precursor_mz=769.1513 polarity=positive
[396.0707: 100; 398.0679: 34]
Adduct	[2M+Na]+
Formula	C16H15ClF3N3O2
Instrument	Bruker timsTOF Pro 2
Collision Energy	20/40/60 eV combined
Ccs	255.8
